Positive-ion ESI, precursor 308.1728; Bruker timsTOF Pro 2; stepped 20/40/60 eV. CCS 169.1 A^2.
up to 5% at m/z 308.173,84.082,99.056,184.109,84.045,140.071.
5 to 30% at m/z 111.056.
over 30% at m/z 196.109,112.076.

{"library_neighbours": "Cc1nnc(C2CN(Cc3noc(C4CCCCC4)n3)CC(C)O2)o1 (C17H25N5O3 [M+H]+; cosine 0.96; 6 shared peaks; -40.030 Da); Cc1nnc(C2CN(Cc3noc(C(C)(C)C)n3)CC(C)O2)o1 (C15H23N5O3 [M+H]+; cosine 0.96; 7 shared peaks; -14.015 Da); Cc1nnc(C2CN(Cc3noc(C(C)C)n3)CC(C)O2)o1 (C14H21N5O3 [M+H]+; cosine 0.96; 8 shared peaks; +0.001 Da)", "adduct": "[M+H]+", "neutral_mass": "307.1644", "formula": "C14H21N5O3", "smiles": "CCCc1nc(CN2CC(C)OC(c3nnc(C)o3)C2)no1"}
